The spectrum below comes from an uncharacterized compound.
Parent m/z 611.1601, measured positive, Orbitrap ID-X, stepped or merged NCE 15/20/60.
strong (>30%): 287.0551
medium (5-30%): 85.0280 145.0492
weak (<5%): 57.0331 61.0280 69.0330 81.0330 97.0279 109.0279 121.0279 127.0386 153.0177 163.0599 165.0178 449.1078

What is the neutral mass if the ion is [M+H]+? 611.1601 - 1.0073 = 610.1528 Da.
Searched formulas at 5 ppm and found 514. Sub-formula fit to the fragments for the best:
C27H29F2N2O10P +0.1 ppm, 100%
C25H26N10O5S2 -0.1 ppm, 100%
C21H31FN6O10S2 +0.2 ppm, 100%
C19H25F3N10O8S -0.2 ppm, 100%
C27H30O16 -0.9 ppm, 100%
Rather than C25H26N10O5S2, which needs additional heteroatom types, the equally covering C27H30O16 is selected (-0.9 ppm, RDBE 13).
Here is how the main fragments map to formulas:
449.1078 C21H21O11+, loss of an anhydrohexose (C6H10O5)
287.0551 C15H11O6+, loss of C12H20O10
163.0599 C6H11O5+, loss of C21H20O11
145.0492 C6H9O4+, loss of C21H22O12
127.0386 C6H7O3+, loss of C21H24O13
97.0279 C5H5O2+, loss of C22H26O14
85.0280 C4H5O2+, loss of C23H26O14
69.0330 C4H5O+, loss of C23H26O15
Biosynthetic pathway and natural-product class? Shikimates and Phenylpropanoids > Flavonoids
Conclusion: Kaempferol 3-O-gentiobioside, C27H30O16, c1(O)cc(O)cc2oc(-c3ccc(O)cc3)c(OC3OC(COC4OC(CO)C(O)C(O)C4O)C(O)C(O)C3O)c(=O)c12.
Spatial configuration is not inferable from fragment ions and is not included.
